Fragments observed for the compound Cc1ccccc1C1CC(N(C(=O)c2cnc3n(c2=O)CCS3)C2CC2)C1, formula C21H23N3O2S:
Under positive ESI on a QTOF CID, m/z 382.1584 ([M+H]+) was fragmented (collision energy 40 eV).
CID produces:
m/z & RelativeIntensity \\
105.0702 & 7 \\
113.0172 & 6 \\
117.0706 & 5 \\
130.0783 & 7 \\
143.0864 & 2 \\
145.1018 & 17 \\
181.0074 & 100 \\
183.0037 & 4 \\
CCS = 196.7
